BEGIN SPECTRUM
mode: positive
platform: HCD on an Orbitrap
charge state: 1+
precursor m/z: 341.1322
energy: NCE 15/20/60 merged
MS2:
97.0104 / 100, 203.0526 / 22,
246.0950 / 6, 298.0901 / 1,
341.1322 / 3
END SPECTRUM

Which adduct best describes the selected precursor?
[M+H]+
Which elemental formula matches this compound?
C19H20N2O2S
Report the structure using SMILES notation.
c1ccc(OCCNCc2ccc(OCc3cccs3)cc2)nc1
